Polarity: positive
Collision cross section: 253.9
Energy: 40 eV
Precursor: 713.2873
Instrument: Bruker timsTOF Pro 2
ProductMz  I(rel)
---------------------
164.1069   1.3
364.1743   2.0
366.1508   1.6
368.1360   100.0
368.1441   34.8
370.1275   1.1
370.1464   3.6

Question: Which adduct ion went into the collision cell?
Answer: [2M+Na]+
Question: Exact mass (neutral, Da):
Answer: 345.1489
Question: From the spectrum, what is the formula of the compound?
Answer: C18H20FN3O3
Question: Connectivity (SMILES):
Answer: O=C(C1CCN(c2ccccc2F)C1)N1CC(c2cc(CO)on2)C1
